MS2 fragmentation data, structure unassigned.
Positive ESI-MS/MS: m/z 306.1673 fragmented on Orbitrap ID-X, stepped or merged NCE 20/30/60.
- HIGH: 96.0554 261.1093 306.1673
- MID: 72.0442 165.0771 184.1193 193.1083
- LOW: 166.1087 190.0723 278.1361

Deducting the [M+H]+ adduct from the precursor gives 306.1673 - 1.0073 = 305.1600 Da.
Exam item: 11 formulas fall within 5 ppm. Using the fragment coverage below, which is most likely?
C13H19N7O2 0.0 ppm, 100%
C13H27N3OS2 +1.5 ppm, 94%
C10H20FN7O3 -3.7 ppm, 89%
C12H23N3O6 +4.4 ppm, 81%
Alternative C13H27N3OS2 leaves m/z 184.1193 unexplained; C13H19N7O2 annotates it as C7H14N5O+.
Fragment-based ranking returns C13H19N7O2; error = 0.0 ppm, RDBE = 8.
Major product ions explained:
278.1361 C11H16N7O2+, loss of ethylene (C2H4)
261.1093 C11H13N6O2+, loss of dimethylamine or ethylamine (C2H7N)
190.0723 C8H8N5O+, loss of C5H12N2O
184.1193 C7H14N5O+, loss of C6H6N2O
166.1087 C7H12N5+, loss of C6H8N2O2
165.0771 C7H9N4O+, loss of C6H11N3O
Which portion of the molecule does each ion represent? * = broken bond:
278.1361 *Oc1ccc(Oc2nc(N(C)C)nc(N(C)C)n2)nn1
184.1193 *Oc1nc(N(C)C)nc(N(C)C)n1
166.1087 *c1nc(N(C)C)nc(N(C)C)n1
Output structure CCOc1ccc(Oc2nc(N(C)C)nc(N(C)C)n2)nn1, formula C13H19N7O2.
